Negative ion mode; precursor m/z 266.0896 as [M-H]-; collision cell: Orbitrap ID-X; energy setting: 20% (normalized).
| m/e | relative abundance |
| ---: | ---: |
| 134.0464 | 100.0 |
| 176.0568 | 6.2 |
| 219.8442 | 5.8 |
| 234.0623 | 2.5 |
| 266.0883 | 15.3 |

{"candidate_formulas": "C10H13N5O4 (+0.5 ppm), C8H15F2N5OS (+1.3 ppm), C10H21NO3S2 (+2.2 ppm), C7H14FN5O5 (-3.8 ppm), C11H9N9 (-4.5 ppm); 7 CHNOPSFCl formulas within 5 ppm", "formula": "C10H13N5O4", "class": "Nucleosides, nucleotides, and analogues > Purine nucleosides", "np_class": "Carbohydrates > Nucleosides", "smiles": "OC1C(O)C(CO)OC1n1cnc2c(N)ncnc21", "reported_from": "Crocus sativus, Ophiocordyceps sinensis, Panax ginseng and others"}
